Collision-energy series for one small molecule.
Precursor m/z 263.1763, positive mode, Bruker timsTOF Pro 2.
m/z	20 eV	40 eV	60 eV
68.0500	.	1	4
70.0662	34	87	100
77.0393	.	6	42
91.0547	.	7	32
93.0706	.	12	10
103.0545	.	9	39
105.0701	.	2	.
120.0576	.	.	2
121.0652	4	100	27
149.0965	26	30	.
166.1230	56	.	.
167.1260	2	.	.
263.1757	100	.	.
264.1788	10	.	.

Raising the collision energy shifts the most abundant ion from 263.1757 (C15H23N2O2+) to 70.0662 (C4H8N+).
{"adduct": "[M+H]+", "fragments": "166.1230 C10H16NO+; 149.0965 C10H13O+; 121.0652 C8H9O+; 103.0545 C8H7+; 93.0706 C7H9+; 91.0547 C7H7+; 77.0393 C6H5+; 70.0662 C4H8N+", "formula": "C15H22N2O2", "smiles": "CCOc1cccc(CCNC(=O)C2CCCN2)c1"}
